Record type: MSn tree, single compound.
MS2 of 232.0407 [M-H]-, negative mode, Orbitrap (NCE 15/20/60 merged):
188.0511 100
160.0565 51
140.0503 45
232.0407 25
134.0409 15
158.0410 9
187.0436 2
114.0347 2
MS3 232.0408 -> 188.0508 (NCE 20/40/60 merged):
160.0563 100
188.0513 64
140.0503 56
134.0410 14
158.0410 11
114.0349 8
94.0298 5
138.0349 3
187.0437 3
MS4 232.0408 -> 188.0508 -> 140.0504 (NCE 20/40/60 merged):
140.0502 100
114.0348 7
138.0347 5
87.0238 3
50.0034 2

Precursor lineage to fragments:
C12H7FNO3- -(CO2)-> C11H7FNO- -(CHFO)-> C10H6N-
Deduce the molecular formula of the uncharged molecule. C12H8FNO3
Which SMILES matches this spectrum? O=C(O)c1ccc(=O)n(-c2cccc(F)c2)c1
Name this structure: 1-(3-fluorophenyl)-6-oxo-1,6-dihydropyridine-3-carboxylic acid
